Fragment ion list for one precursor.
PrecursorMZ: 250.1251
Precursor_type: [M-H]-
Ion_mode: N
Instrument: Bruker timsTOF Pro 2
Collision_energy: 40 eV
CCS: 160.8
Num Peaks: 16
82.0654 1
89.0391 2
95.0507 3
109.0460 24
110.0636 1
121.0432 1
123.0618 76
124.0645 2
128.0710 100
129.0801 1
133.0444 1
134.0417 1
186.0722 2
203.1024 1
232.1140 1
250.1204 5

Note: [M-H]- assumed; M = 250.1251 + 1.0073 = 251.1324 Da.
8 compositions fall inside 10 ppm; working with C14H18FNO2 (+0.9 ppm; RDBE 6).
Reading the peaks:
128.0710 C6H10NO2-, loss of C8H7F
123.0618 C8H8F-, loss of C6H9NO2
109.0460 C7H6F-, loss of C7H11NO2
Substructures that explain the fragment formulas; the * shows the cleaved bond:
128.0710 *N1CCCCC1C(=O)O
123.0618 *Cc1cc(F)ccc1C
109.0460 *c1cc(F)ccc1C
ID: Fc1ccc(C)c(CN2CCCCC2C(=O)O)c1  FORMULA: C14H18FNO2
